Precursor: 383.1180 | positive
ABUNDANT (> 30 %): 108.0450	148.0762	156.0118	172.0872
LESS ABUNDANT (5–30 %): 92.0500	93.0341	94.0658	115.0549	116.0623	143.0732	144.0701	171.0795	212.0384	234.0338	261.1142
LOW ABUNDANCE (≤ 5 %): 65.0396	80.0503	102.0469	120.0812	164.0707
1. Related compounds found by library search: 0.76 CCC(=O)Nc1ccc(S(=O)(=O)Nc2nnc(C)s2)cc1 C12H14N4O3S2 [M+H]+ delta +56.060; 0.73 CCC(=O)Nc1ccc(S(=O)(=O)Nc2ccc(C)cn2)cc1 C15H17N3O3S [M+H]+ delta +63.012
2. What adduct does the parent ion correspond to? [M+H]+
3. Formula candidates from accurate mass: C19H18N4O3S (+2.0 ppm), C15H26O7S2 (-3.3 ppm), C21H19ClN2O3 (+6.0 ppm), C12H15FN10O2S (+6.0 ppm), C16H24F2O4S2 (+6.1 ppm); 152 CHNOPSFCl formulas within 10 ppm
4. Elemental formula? C19H18N4O3S
5. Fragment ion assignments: 212.0384 C9H10NO3S+; 172.0872 C10H10N3+; 156.0118 C6H6NO2S+; 148.0762 C9H10NO+; 120.0812 C8H10N+; 94.0658 C6H8N+; 92.0500 C6H6N+
6. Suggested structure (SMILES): CCC(=O)Nc1ccc(S(=O)(=O)Nc2ccc(-c3ccccc3)nn2)cc1
7. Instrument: Bruker timsTOF Pro 2
8. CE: 40 eV
9. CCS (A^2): 199.6
